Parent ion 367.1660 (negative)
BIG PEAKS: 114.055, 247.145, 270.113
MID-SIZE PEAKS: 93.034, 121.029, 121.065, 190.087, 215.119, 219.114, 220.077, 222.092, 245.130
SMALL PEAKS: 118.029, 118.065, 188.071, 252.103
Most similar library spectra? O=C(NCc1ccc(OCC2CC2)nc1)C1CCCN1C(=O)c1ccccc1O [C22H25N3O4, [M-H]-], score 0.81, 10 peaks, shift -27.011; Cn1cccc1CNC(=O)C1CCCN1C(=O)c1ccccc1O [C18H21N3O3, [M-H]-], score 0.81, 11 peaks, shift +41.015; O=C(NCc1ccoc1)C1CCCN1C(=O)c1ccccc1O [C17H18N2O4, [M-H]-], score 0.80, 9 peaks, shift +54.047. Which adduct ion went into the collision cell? [M-H]-. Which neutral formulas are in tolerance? C21H24N2O4 (-0.9 ppm), C21H27ClF2O (+3.9 ppm), C21H24F4O (-8.3 ppm); 68 CHNOPSFCl formulas within 10 ppm. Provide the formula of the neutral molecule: C21H24N2O4. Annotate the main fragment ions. 247.145 C14H19N2O2-; 219.114 C12H15N2O2-; 215.119 C13H15N2O-; 190.087 C11H12NO2-; 121.065 C8H9O-. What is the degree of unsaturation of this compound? 11. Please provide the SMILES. COCc1ccc(CNC(=O)C2CCCN2C(=O)c2ccccc2O)cc1. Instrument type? Bruker timsTOF Pro 2. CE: 40 eV. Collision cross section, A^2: 191.9.
